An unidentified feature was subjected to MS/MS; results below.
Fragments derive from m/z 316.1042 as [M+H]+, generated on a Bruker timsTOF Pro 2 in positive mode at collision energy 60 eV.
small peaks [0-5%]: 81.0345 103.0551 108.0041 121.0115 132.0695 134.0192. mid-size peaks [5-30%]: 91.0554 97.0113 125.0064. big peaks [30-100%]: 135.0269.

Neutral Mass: 315.0963
Precursor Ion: C14H22NO3S2+
Fragments: 135.0269 C8H7S+, 125.0064 C6H5OS+, 97.0113 C5H5S+
Formula: C14H21NO3S2
Rdbe: 5
Groups: amide, sulfone, thioether, benzene ring
Smiles: c1cc(SC(C)C(=O)NC(C)(C)C)ccc1S(C)(=O)=O
